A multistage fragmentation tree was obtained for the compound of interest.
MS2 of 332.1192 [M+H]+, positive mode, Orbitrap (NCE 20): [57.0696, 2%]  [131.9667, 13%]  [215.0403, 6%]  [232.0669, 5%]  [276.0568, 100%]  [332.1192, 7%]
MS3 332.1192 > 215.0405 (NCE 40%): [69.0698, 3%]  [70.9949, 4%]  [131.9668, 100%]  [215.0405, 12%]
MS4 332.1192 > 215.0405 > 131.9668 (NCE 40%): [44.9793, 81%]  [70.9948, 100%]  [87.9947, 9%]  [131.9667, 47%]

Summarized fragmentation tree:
C14H23ClN3O2S+ -(C5H11NO2)-> C9H12ClN2S+ -(C5H9N)-> C4H3ClNS+
1. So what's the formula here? C14H22ClN3O2S
2. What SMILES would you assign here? CC(C)(C)OC(=O)NC1CCN(Cc2cnc(Cl)s2)CC1
